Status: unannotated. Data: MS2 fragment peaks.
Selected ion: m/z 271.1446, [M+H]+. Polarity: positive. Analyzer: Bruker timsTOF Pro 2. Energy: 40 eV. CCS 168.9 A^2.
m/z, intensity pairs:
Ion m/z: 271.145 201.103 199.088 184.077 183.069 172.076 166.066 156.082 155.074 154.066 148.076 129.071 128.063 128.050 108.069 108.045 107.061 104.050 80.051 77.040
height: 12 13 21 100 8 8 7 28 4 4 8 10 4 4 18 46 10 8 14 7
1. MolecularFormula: C16H18N2O2
2. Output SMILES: CCCC(=O)NCc1ccc(Oc2ccccc2)nc1
3. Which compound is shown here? N-[(6-phenoxypyridin-3-yl)methyl]butanamide
